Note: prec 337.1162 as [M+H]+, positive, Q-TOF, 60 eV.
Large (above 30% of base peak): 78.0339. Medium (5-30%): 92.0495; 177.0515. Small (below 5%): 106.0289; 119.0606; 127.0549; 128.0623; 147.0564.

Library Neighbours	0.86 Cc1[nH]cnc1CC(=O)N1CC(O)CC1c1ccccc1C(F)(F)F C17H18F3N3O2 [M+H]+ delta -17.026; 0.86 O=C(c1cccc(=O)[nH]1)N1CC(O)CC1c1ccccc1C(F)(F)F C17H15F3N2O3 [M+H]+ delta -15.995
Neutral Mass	336.1086
Candidate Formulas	C12H21N2O7P (+0.9 ppm), C17H15F3N2O2 (+1.1 ppm), C11H17FN4O7 (+2.4 ppm), C16H20ClF3O2 (-4.4 ppm), C12H21F4O4P (-7.2 ppm); 82 CHNOPSFCl formulas within 10 ppm
Formula	C17H15F3N2O2
Fragments	177.0515 C11H7F2+; 128.0623 C10H8+; 106.0289 C6H4NO+; 78.0339 C5H4N+
Smiles	O=C(c1ccccn1)N1CC(O)CC1c1ccccc1C(F)(F)F
Name	1-(pyridine-2-carbonyl)-5-[2-(trifluoromethyl)phenyl]pyrrolidin-3-ol
